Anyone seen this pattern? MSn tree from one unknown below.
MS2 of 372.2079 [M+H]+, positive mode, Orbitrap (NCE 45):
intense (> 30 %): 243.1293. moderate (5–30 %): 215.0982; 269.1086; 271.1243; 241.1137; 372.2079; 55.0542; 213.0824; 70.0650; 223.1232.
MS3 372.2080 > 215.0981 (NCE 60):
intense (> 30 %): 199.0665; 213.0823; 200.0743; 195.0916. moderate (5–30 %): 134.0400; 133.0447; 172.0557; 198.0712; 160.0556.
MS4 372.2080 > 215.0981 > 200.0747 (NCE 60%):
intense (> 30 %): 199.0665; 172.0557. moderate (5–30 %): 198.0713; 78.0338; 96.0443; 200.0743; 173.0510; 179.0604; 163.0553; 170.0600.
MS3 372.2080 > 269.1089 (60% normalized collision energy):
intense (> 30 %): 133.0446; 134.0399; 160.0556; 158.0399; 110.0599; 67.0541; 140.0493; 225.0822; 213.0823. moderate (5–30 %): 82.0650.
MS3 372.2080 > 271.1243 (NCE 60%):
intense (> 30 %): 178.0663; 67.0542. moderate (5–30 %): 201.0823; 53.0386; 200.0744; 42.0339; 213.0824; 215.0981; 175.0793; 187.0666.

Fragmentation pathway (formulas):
C21H27FN3O2+ -(C8H15NO2)-> C13H12FN2+ -(CH3)-> C12H9FN2+
C21H27FN3O2+ -(C5H13NO)-> C16H14FN2O+
C21H27FN3O2+ -(C5H11NO)-> C16H16FN2O+
Q: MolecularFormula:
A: C21H26FN3O2
Q: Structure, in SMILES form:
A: COCc1cc(N2CCCC(C(=O)NCC3CC3)C2)c2cc(F)ccc2n1
